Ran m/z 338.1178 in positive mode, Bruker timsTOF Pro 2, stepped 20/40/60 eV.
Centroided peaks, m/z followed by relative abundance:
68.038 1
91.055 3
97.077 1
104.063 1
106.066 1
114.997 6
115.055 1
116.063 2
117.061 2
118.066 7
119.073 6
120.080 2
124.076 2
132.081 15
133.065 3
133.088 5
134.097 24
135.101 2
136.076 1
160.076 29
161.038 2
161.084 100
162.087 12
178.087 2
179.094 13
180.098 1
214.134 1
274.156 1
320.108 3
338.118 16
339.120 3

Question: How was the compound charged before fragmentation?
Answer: [M+H]+
Question: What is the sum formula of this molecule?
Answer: C15H19N3O4S
Question: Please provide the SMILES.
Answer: CCn1nccc1S(=O)(=O)N(C)c1cccc(CCC(=O)O)c1
